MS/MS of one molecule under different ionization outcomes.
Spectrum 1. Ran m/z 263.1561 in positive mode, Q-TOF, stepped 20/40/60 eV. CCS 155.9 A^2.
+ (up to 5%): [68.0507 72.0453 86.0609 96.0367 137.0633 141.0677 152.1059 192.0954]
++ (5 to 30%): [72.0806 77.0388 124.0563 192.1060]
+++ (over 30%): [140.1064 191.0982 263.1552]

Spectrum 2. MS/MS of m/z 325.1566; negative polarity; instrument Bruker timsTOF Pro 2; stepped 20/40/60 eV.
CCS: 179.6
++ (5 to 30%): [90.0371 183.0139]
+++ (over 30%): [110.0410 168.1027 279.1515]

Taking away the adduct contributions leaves 280.1594 from 263.1561 as [M+H-H2O]+; 280.1584 from 325.1566 as [M+HCOO]-.
State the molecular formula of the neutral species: C15H21FN2O2. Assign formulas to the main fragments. from the [M+H-H2O]+ precursor, 191.0982 C11H12FN2+; 140.1064 C8H14NO+; 124.0563 C7H7FN+; 77.0388 C6H5+; 72.0806 C4H10N+. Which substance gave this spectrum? 1-(2-fluorophenyl)-N-(1-hydroxy-2-methylpropan-2-yl)pyrrolidine-3-carboxamide. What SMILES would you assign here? CC(C)(CO)NC(=O)C1CCN(c2ccccc2F)C1.
